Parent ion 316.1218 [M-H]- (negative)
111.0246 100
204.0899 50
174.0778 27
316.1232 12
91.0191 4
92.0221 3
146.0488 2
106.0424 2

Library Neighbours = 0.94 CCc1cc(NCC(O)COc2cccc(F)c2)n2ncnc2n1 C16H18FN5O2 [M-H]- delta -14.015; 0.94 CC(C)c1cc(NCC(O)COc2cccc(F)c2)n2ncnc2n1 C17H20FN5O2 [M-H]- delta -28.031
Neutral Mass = 317.1288
Formula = C15H16FN5O2
Rdbe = 10
Name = 1-(3-fluorophenoxy)-3-({5-methyl-[1,2,4]triazolo[1,5-a]pyrimidin-7-yl}amino)propan-2-ol
Smiles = Cc1cc(NCC(O)COc2cccc(F)c2)n2ncnc2n1
Instrument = Bruker timsTOF Pro 2
Collision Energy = stepped 20/40/60 eV
Ccs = 182.5
